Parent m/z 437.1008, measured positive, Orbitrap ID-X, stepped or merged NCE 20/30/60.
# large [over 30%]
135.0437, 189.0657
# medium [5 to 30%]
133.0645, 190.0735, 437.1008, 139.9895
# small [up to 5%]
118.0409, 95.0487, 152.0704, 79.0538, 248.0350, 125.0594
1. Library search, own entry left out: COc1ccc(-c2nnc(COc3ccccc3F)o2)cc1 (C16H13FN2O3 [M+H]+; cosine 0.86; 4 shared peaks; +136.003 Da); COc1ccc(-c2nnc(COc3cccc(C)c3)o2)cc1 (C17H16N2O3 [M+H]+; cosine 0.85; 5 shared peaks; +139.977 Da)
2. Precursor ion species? [M+H]+
3. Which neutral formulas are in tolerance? C22H17ClN4O4 (-0.7 ppm), C16H22Cl2F4N2O3 (-1.9 ppm), C15H23Cl2N6O3P (-2.5 ppm), C18H24ClF2N2O2PS (-4.0 ppm), C21H22Cl2N2O4 (-4.9 ppm); 159 CHNOPSFCl formulas within 5 ppm
4. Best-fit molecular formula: C22H17ClN4O4
5. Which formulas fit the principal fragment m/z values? 189.0657 C10H9N2O2+, 139.9895 C6H3ClNO+, 135.0437 C8H7O2+
6. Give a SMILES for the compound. COc1ccc(-c2nnc(COc3ccc(NC(=O)c4cccnc4Cl)cc3)o2)cc1
7. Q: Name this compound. 2-CHLORO-N-(4-{[5-(4-METHOXYPHENYL)-1,3,4-OXADIAZOL-2-YL]METHOXY}PHENYL)PYRIDINE-3-CARBOXAMIDE
